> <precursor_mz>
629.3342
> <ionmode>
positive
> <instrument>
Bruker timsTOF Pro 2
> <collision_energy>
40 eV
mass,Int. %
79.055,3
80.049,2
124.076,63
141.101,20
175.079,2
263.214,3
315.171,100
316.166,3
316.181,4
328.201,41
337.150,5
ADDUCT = [2M+H]+
FORMULA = C18H22N2O3
PRECURSOR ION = C36H45N4O6+
FRAGMENTS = 315.171 C18H23N2O3+; 141.101 C7H13N2O+; 124.076 C7H10NO+
SMILES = O=C(NCC1(c2ccc3c(c2)OCO3)CC1)N1CC2CCC1C2
NAME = N-{[1-(1,3-dioxaindan-5-yl)cyclopropyl]methyl}-2-azabicyclo[2.2.1]heptane-2-carboxamide
